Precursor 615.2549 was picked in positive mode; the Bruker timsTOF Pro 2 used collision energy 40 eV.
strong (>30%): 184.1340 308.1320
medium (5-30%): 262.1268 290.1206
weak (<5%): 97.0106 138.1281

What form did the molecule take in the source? [2M+H]+. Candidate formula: C16H21NO3S. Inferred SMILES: O=C(O)C1CCC2CCCCC2N1C(=O)Cc1ccsc1.
